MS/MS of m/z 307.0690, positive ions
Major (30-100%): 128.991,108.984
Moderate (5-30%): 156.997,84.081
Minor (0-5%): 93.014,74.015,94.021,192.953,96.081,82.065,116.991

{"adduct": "[M+H]+", "neutral_mass": "306.0605", "formula": "C12H16ClFN2O2S", "groups": "primary amine; sulfonamide; benzene ring; piperidine; aryl fluoride; aryl chloride", "smiles": "NCC1CCCCN1S(=O)(=O)c1cccc(Cl)c1F", "instrument": "Bruker timsTOF Pro 2", "collision_energy": "60 eV", "ccs": "167.1"}
